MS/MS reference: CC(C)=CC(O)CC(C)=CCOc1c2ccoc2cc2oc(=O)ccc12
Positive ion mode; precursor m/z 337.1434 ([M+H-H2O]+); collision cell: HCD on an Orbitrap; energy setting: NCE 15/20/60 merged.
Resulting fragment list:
67.0540  11 C5H7+, 91.0539  17, 93.0697  10 C7H9+, 107.0853  7 C8H11+, 109.1010  29 C8H13+, 131.0489  15, 147.0438  41, 159.0439  11 C10H7O2+, 163.0391  10, 187.1119  36, 203.0341  100 C11H7O4+
